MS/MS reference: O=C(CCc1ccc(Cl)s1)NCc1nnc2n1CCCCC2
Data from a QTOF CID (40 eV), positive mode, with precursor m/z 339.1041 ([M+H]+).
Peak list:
high, > 30 % at m/z 150.103 [C8H12N3+],167.129 [C8H15N4+].
mid, 5–30 % at m/z 130.972 [C5H4ClS+],137.006 [C7H5OS+],138.103 [C7H12N3+],165.114,193.109 [C9H13N4O+].
low, ≤ 5 % at m/z 96.056 [C4H6N3+],96.081,339.104 [C15H20ClN4OS+].
Collision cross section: 167.7
